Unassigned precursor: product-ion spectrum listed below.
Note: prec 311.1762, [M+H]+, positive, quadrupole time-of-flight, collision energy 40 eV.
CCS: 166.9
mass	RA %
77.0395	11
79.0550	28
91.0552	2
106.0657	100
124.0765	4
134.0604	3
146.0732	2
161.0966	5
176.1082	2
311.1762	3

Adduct [M+H]+ -> M = 311.1762 - 1.0073 = 310.1689 Da
Formula: C19H22N2O2, +2.6 ppm, RDBE 10 (one of 25 candidates at 10 ppm).
Annotated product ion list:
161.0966 C11H13O+, loss of C8H10N2O
106.0657 C7H8N+, loss of C12H15NO2
79.0550 C6H7+, loss of C13H16N2O2
77.0395 C6H5+, loss of C13H18N2O2; phenyl
Structural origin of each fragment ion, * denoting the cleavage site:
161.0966 *CCc1ccc(OC)cc1CC*
106.0657 *c1cccc(CC)n1
With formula C19H22N2O2, the structure that explains the spectrum is CCc1cccc(C(=O)N2CCc3ccc(OC)cc3CC2)n1.
